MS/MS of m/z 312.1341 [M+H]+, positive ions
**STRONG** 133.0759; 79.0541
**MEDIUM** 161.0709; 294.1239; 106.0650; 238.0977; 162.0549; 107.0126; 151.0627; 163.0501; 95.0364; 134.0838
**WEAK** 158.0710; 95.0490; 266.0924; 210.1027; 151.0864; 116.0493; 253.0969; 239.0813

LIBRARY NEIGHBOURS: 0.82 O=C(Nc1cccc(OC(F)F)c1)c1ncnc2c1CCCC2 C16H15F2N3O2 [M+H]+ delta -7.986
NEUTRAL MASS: 311.1270
CANDIDATE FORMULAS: C17H17N3O3 (-0.5 ppm), C12H18ClN7O (+2.2 ppm), C12H17F4N3O2 (+3.6 ppm), C12H26ClN3S2 (+3.7 ppm), C10H14FN9O2 (+4.4 ppm); 18 CHNOPSFCl formulas within 5 ppm
FORMULA: C17H17N3O3
FRAGMENTS: 161.0709 C9H9N2O+; 133.0759 C8H9N2+; 79.0541 C6H7+
SMILES: c12cc(NC(=O)c3ncnc4c3CCCC4)ccc1OCCO2
NAME: N-(2,3-Dihydro-1,4-benzodioxin-6-yl)-5,6,7,8-tetrahydroquinazoline-4-carboxamide
INSTRUMENT: Orbitrap ID-X
COLLISION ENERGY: NCE 60
